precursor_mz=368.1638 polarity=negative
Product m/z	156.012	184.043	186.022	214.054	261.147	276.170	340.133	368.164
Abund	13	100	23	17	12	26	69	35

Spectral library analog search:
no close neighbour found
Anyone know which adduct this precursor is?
[M-H]-
Possible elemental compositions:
C14H25F2N3O6 (-0.2 ppm), C15H29FNO6P (-1.6 ppm), C15H29F2N3OS2 (-2.5 ppm), C17H27N3O4S (-3.1 ppm), C17H33ClFNS2 (-4.4 ppm); 32 CHNOPSFCl formulas within 5 ppm
From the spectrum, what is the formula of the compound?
C17H27N3O4S
Determine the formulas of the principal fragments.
340.133 C15H22N3O4S-, 276.170 C15H22N3O2-, 184.043 C8H10NO2S-
What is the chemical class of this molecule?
Benzene and substituted derivatives / Benzoic acids and derivatives
Which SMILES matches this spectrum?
CCN1CCCC1CNC(=O)c1cc(S(=O)(=O)CC)c(N)cc1OC
Identify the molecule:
amisulpride
MS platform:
Orbitrap ID-X
Energy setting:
30% (normalized)
